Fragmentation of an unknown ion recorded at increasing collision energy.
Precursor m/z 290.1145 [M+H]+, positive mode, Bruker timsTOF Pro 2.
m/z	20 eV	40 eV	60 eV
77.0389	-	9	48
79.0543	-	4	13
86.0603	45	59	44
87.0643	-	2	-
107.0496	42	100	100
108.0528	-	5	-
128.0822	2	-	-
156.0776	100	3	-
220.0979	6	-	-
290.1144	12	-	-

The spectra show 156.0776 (C6H10N3O2+) as the strongest signal at low energy, with 107.0496 (C7H7O+) taking its place at high energy.
FRAGMENTS: 156.0776 C6H10N3O2+, 107.0496 C7H7O+, 86.0603 C4H8NO+, 79.0543 C6H7+, 77.0389 C6H5+
FORMULA: C14H15N3O4
SMILES: O=C(Cc1cccc(O)c1)N1CCOCC1c1ncon1
